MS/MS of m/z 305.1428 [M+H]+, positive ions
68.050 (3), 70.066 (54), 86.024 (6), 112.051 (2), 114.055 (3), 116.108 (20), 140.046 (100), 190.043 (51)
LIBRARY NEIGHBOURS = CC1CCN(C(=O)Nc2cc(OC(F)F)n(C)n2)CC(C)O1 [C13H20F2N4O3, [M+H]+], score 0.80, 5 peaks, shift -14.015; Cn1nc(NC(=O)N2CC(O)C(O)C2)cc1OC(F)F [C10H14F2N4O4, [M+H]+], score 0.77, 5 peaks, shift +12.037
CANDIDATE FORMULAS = C12H18F2N4O3 (+2.7 ppm), C14H24O5S (+3.5 ppm), C10H15F3N8 (-5.4 ppm), C12H21ClF4N2 (+8.5 ppm), C7H16F4N8O (-9.2 ppm); 31 CHNOPSFCl formulas within 10 ppm
FORMULA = C12H18F2N4O3
FRAGMENTS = 190.043 C6H6F2N3O2+, 140.046 C5H6N3O2+, 116.108 C6H14NO+, 114.055 C5H8NO2+, 70.066 C4H8N+
SMILES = CCOC1CCN(C(=O)Nc2cc(OC(F)F)n(C)n2)C1
NAME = (3S)-N-[5-(difluoromethoxy)-1-methyl-1H-pyrazol-3-yl]-3-ethoxypyrrolidine-1-carboxamide
INSTRUMENT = Bruker timsTOF Pro 2
COLLISION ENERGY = 40 eV
CCS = 170.6
